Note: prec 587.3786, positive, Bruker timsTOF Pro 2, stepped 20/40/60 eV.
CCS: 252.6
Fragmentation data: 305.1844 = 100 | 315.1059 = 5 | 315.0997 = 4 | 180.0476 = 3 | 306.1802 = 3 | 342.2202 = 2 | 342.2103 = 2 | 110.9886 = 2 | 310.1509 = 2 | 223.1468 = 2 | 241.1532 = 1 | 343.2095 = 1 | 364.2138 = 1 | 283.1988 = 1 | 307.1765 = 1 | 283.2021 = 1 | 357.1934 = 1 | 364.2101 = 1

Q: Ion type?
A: [2M+Na]+
Q: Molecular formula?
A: C15H26N2O3
Q: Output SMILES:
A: CC(C)OC1CCC(NC(=O)C2CC(=O)N(C)C2)CC1
